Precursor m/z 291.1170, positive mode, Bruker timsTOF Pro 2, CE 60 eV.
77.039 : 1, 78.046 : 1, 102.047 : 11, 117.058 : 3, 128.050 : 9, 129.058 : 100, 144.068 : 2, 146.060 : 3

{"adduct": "[M+H]+", "formula": "C15H18N2O2S", "fragments": "129.058 C9H7N+; 128.050 C9H6N+", "name": "N-(1-cyclopropylethyl)-N-methylisoquinoline-8-sulfonamide", "smiles": "S(=O)(=O)(c1cccc2ccncc12)N(C)C(C)C1CC1"}
